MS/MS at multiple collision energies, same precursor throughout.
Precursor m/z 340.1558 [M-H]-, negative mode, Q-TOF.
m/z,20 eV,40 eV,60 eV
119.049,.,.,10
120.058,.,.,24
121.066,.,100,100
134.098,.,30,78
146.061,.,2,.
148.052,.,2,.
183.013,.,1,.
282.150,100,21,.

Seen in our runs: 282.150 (C18H20NO2-) tops the low-energy scan, 121.066 (C8H9O-) tops the high-energy scan.
{"fragments": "282.150 C18H20NO2-; 134.098 C9H12N-; 121.066 C8H9O-; 120.058 C8H8O-; 119.049 C8H7O-", "formula": "C20H23NO4", "smiles": "CCc1cccc(C)c1NC(=O)c1cc(C)c(OCC(=O)O)c(C)c1"}
